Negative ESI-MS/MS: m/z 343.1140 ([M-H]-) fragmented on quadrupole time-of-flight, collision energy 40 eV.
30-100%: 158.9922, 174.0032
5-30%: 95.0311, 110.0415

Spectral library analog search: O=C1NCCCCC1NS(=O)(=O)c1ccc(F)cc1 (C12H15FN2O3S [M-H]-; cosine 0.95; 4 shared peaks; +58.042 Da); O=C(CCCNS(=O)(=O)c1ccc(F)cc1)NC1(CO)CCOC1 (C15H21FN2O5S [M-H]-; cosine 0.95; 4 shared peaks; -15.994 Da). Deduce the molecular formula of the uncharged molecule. C15H21FN2O4S. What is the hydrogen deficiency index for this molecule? 6. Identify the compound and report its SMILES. O=C(CCCNS(=O)(=O)c1ccc(F)cc1)N1CCOC(C)C1.
